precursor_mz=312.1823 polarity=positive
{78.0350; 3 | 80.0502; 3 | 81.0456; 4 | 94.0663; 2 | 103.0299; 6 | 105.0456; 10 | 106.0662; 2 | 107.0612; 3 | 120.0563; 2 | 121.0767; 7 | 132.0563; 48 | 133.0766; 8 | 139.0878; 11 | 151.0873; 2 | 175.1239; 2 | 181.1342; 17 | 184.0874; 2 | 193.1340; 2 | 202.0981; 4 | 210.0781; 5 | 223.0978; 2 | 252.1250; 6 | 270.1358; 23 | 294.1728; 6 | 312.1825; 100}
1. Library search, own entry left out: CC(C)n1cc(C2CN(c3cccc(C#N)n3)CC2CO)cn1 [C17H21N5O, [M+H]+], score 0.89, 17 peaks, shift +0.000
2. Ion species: [M+H]+
3. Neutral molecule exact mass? 311.1746
4. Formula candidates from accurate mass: C17H21N5O (+1.3 ppm), C13H26FNO6 (+2.0 ppm), C15H26N3O2P (-4.0 ppm), C13H29NO5S (-5.2 ppm), C11H23F2N5O3 (-6.0 ppm); 21 CHNOPSFCl formulas within 10 ppm
5. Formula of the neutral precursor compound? C17H21N5O
6. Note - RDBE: 10
7. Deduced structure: CC(C)n1cc(C2CN(c3ncccc3C#N)CC2CO)cn1
8. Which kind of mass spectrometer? Bruker timsTOF Pro 2
9. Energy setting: stepped 20/40/60 eV
10. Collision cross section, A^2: 173.6
